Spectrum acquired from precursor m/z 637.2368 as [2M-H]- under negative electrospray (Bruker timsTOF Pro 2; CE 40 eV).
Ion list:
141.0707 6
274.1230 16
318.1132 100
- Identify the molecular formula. C20H17NO3
- Parent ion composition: C40H33N2O6-
- Fragmentation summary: 318.1132 C20H16NO3-, 274.1230 C19H16NO-, 141.0707 C11H9-
- Resolved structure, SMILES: O=C(Cc1cccc2ccccc12)NCc1ccc(C(=O)O)cc1
